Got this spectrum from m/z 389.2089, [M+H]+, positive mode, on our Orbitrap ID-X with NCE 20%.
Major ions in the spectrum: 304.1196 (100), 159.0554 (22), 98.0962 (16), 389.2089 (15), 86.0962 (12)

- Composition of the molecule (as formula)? C22H24N6O
- What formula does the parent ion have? C22H25N6O+
- Peak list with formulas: 304.1196 C17H14N5O+, 159.0554 C9H7N2O+, 98.0962 C6H12N+
- Functional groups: amide; tertiary amine; benzene ring; pyrrolidine; imidazole; pyrazole
- Best-matching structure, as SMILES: C1CC(C)N(Cc2nc3ccc(NC(=O)c4ccc5c(cnn5C)c4)cc3[nH]2)C1
